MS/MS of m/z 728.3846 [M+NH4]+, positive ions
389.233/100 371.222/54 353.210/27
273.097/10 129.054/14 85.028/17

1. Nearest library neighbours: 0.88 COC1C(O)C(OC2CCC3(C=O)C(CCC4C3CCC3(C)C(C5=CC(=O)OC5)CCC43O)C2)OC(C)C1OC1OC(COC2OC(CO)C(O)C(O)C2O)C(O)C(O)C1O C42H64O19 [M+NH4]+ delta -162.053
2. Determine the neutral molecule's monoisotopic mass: 710.3514
3. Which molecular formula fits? C36H54O14
4. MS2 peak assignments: 389.233 C23H33O5+; 371.222 C23H31O4+; 353.210 C23H29O3+
5. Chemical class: Steroids and steroid derivatives / Steroid lactones
6. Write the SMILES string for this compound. COC1C(O)C(OC2CCC3(C=O)C(CCC4C3CCC3(C)C(C5=CC(=O)OC5)CCC43O)C2)OC(C)C1OC1OC(CO)C(O)C(O)C1O
7. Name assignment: Boivinide A
8. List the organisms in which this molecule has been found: Strophanthus boivinii, Apocynum cannabinum
9. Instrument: Orbitrap ID-X
10. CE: NCE 15%
